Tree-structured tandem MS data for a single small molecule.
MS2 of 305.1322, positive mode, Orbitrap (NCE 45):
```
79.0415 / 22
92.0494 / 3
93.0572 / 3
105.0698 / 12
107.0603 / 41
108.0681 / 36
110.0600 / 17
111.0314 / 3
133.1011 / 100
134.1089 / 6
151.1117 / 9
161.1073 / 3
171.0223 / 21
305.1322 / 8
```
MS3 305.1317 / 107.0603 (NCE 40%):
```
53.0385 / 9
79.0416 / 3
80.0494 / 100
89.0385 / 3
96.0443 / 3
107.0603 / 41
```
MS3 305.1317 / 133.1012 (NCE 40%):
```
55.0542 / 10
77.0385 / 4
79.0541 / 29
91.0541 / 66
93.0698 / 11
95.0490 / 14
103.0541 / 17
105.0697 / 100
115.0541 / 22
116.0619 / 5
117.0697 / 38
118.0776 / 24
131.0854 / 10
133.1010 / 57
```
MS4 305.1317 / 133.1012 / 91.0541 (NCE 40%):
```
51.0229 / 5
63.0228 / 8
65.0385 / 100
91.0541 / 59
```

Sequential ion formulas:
C16H21N2O2S+, minus C10H14O2S gives C6H7N2+
C16H21N2O2S+, minus C6H8N2O2S gives C10H13+, minus C3H6 gives C7H7+
Which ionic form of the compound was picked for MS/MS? [M+H]+
Molecular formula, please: C16H20N2O2S
Annotation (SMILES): Cc1cc(C)c(C)c(S(=O)(=O)NCc2ccccn2)c1C
